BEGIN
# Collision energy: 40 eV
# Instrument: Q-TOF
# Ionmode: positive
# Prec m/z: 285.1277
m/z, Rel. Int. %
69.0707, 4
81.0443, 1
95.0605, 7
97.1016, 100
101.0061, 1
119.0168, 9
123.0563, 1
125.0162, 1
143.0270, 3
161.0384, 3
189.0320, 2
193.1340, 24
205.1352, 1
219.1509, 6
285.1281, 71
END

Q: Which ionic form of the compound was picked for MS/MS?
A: [M+H]+
Q: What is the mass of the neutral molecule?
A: 284.1195
Q: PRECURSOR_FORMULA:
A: C13H21N2O3S+
Q: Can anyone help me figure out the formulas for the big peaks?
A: 193.1340 C11H17N2O+, 119.0168 C4H7O2S+, 97.1016 C7H13+
Q: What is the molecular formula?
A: C13H20N2O3S
Q: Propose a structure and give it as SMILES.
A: O=S1(=O)CCC(c2noc(C3CCCCCC3)n2)C1
